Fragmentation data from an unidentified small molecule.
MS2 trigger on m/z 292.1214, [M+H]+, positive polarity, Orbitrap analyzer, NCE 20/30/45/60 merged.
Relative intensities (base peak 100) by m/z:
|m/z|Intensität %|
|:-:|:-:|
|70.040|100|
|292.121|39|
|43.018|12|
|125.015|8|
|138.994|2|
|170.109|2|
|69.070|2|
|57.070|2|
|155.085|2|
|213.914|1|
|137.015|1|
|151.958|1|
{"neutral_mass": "291.1138", "precursor_ion": "C15H19ClN3O+", "diagnostic_ions": "125.015 = chlorobenzyl", "formula": "C15H18ClN3O", "rdbe": "8", "class": "Phenylpropanoids and polyketides / Cinnamyl alcohols", "groups": "alcohol; benzene ring; aryl chloride", "smiles": "n1(C(=Cc2ccc(Cl)cc2)C(O)C(C)(C)C)cncn1", "name": "Uniconazole"}
